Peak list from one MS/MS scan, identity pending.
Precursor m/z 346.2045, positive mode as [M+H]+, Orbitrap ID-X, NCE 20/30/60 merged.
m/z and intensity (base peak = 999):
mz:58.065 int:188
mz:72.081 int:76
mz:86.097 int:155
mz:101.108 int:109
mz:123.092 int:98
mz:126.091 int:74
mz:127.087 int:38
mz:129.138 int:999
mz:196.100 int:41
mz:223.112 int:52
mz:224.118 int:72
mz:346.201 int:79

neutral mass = 345.1965
precursor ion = C18H25FN5O+
fragments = 129.138 C7H17N2+; 123.092 C7H11N2+; 101.108 C5H13N2+; 86.097 C5H12N+; 58.065 C3H8N+
formula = C18H24FN5O
rdbe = 9
groups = tertiary amine; urea; benzene ring; pyrazole; aryl fluoride
smiles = CCN1CCCN(C(=O)Nc2cnn(-c3ccccc3F)c2C)CC1
